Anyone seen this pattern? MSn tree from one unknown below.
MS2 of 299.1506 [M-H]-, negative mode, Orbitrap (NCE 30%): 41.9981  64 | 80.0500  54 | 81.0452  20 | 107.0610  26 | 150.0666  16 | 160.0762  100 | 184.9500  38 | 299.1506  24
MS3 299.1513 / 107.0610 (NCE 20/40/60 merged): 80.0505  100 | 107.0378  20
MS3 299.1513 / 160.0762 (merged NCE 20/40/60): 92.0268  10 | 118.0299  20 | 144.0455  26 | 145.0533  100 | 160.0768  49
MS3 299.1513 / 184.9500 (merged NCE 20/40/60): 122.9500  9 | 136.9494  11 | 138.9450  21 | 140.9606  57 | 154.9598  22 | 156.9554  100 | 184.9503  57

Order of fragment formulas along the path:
C16H19N4O2-, minus C6H9N3O gives C10H10NO-
Formula: C16H20N4O2
Smiles: COc1cccc(N2CCN(C(=O)c3[nH]ncc3C)CC2)c1
